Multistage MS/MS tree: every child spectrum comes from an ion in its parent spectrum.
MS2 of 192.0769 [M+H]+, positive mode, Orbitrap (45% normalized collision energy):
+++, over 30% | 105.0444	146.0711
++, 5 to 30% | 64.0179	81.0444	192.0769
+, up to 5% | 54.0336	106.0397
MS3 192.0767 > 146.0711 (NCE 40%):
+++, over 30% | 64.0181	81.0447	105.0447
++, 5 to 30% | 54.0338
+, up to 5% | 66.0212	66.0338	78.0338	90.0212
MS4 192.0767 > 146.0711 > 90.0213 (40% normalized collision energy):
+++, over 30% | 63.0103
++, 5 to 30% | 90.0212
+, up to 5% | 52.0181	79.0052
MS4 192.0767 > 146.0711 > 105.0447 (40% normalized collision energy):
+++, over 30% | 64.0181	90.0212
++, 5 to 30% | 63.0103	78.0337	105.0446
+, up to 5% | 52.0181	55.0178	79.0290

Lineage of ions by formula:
C9H10N3O2+ -(CH2O2)-> C8H8N3+ -(C2H3N)-> C6H5N2+
Molecular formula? C9H9N3O2. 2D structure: Cc1cc(C(=O)O)n2nc(C)cc2n1.
